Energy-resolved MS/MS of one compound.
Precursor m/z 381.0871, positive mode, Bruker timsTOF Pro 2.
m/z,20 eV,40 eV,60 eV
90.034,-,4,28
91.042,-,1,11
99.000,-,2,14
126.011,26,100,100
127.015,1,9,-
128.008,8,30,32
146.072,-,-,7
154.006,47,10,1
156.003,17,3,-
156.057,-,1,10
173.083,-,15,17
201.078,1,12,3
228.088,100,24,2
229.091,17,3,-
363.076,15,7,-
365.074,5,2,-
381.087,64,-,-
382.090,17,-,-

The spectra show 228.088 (C11H10N5O+) as the strongest signal at low energy, with 126.011 (C6H5ClN+) taking its place at high energy.
Q: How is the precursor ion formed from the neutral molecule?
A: [M+H]+
Q: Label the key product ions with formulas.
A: 363.076 C18H12ClN6O+; 228.088 C11H10N5O+; 154.006 C7H5ClNO+; 126.011 C6H5ClN+; 91.042 C6H5N+; 90.034 C6H4N+
Q: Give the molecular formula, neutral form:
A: C18H13ClN6O2
Q: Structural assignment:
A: O=C(Cc1ccc(Cl)cn1)Nc1ccc(-n2ncc3c(=O)[nH]cnc32)cc1
